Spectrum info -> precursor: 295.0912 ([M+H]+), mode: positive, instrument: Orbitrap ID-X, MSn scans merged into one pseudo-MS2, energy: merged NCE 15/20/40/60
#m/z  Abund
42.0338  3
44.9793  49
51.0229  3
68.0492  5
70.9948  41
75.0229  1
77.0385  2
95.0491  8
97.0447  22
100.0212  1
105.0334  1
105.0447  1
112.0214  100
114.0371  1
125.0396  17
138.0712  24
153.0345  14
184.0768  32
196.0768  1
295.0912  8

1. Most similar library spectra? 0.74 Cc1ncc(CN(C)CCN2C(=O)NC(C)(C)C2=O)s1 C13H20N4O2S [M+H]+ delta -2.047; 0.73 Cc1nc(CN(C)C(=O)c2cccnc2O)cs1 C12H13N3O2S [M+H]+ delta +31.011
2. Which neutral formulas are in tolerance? C8H14F4N2O5 (+0.1 ppm), C14H15FN2O2S (+0.3 ppm), C9H18F3O5P (-1.6 ppm), C17H14N2OS (+4.2 ppm), C9H10F4N6O (-4.4 ppm); 25 CHNOPSFCl formulas within 5 ppm
3. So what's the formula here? C14H15FN2O2S
4. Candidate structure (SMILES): Cc1ncc(CN(C)C(C(=O)O)c2ccccc2F)s1
